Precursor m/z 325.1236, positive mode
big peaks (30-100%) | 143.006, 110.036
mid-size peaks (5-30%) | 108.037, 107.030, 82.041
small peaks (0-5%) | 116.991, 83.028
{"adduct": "[M+H]+", "neutral_mass": "324.1153", "formula": "C15H18ClFN4O", "smiles": "CC(C)n1cc(NC(=O)N(C)Cc2ccc(Cl)c(F)c2)cn1", "instrument": "Bruker timsTOF Pro 2", "collision_energy": "60 eV", "ccs": "180.4"}
